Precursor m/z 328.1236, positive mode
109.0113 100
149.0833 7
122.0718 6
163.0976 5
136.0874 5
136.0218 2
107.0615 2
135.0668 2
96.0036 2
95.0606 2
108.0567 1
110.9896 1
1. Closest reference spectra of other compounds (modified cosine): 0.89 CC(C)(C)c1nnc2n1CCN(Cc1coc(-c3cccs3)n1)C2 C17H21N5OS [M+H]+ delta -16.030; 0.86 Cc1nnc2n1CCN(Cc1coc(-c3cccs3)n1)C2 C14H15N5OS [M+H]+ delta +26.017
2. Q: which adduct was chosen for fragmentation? [M+H]+
3. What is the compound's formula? C16H17N5OS
4. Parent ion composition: C16H18N5OS+
5. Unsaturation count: 11
6. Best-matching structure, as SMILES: c1csc(-c2nc(CN3CCn4c(nnc4C4CC4)C3)co2)c1
7. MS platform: Bruker timsTOF Pro 2
8. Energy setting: 60 eV
9. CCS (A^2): 168.0
